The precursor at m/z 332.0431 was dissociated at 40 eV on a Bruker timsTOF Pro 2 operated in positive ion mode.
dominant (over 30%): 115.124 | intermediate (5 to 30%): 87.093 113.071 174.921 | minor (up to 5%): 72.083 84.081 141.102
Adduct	[M+H]+
Formula	C12H18BrN3OS
Smiles	CN1CCCN(C(=O)NCc2cc(Br)cs2)CC1
Name	N-[(4-bromothiophen-2-yl)methyl]-4-methyl-1,4-diazepane-1-carboxamide
